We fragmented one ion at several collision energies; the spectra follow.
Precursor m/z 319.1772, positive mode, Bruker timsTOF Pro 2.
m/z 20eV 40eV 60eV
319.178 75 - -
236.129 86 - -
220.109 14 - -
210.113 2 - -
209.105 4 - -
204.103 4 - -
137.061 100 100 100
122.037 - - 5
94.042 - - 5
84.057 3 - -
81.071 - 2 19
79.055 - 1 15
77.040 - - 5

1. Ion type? [M+H]+
2. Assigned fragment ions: 236.129 C13H18NO3+; 137.061 C8H9O2+; 81.071 C6H9+; 79.055 C6H7+
3. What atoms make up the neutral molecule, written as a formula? C16H22N4O3
4. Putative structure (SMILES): n1ncn(C)c1C1CC(OC)CN1C(=O)c1cc(C)c(CC)o1
5. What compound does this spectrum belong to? 3-[(2S,4R)-1-(5-ethyl-4-methylfuran-2-carbonyl)-4-methoxypyrrolidin-2-yl]-4-methyl-4H-1,2,4-triazole
